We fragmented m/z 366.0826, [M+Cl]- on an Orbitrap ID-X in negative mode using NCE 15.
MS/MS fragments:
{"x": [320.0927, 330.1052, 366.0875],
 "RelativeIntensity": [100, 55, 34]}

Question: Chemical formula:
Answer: C17H15F2N3O2
Question: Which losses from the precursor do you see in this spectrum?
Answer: ClH (hydrogen chloride) to 330.1052
Question: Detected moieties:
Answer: amide; benzene ring; pyridine; imidazole
Question: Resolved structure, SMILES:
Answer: CC(NC(=O)c1ccc2cncn2c1)c1cccc(OC(F)F)c1
